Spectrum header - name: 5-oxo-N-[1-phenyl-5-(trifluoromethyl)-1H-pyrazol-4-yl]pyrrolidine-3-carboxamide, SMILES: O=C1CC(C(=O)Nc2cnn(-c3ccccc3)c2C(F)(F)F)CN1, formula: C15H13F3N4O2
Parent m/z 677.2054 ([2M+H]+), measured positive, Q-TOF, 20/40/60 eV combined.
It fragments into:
TALL (above 30% of base peak): 339.106
MEDIUM (5-30%): 228.074,282.085,290.074,299.094,310.080
SHORT (below 5%): 84.044,112.039,262.079
Collision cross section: 243.9
